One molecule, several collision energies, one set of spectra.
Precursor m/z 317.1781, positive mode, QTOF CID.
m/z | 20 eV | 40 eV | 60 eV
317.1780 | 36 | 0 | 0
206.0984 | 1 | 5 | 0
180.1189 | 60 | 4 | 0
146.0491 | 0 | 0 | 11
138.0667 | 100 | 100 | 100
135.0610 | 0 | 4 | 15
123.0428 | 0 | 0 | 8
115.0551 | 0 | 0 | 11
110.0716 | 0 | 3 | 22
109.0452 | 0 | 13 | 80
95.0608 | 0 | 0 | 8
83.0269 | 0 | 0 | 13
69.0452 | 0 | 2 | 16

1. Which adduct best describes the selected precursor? [M+H]+
2. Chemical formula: C17H21FN4O
3. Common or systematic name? N-(1,3-dimethyl-1H-pyrazol-5-yl)-2-[(4-fluorophenyl)methyl]pyrrolidine-1-carboxamide
4. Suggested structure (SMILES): Cc1cc(NC(=O)N2CCCC2Cc2ccc(F)cc2)n(C)n1
